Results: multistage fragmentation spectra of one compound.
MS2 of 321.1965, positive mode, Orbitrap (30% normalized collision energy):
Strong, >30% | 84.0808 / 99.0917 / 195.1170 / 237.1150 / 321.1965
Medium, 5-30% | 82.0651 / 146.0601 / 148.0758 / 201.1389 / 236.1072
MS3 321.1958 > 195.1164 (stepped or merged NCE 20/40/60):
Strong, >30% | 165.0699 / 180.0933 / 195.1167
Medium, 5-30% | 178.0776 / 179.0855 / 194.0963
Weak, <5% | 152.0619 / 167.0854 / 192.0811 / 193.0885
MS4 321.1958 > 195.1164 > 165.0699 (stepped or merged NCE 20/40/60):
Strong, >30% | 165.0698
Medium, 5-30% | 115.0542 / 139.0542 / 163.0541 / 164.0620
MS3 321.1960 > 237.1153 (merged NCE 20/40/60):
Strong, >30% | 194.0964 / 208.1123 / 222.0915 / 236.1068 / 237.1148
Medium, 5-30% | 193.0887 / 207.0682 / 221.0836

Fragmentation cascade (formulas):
C21H25N2O+ -(C6H10N2O)-> C15H15+ -(C2H6)-> C13H9+
C21H25N2O+ -(C5H10N)-> C16H15NO+
Question: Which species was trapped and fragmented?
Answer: [M+H-H2O]+
Question: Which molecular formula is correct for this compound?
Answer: C21H26N2O2
Question: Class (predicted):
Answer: Benzenoids > Benzene and substituted derivatives > Diphenylmethanes
Question: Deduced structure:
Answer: Cc1cccc(C(O)(C(=O)NN2CCCCC2)c2cccc(C)c2)c1
